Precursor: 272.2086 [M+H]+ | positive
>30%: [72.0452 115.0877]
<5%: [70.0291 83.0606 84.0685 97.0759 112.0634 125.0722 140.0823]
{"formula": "C12H25N5O2", "fragments": "115.0877 C5H11N2O+, 83.0606 C4H7N2+, 72.0452 C3H6NO+", "groups": "tertiary amine, urea, piperazine", "smiles": "C(=O)(NCCN1CCN(C(=O)N(C)C)CC1)N(C)C", "instrument": "Bruker timsTOF Pro 2", "collision_energy": "60 eV", "ccs": "166.0"}
